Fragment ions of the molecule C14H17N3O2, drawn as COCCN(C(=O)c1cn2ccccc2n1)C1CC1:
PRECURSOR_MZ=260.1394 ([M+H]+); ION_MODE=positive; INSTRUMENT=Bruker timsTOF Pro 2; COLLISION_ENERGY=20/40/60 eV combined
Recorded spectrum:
90.0340:24 117.0451:32 145.0403:100 228.1139:2 260.1398:13
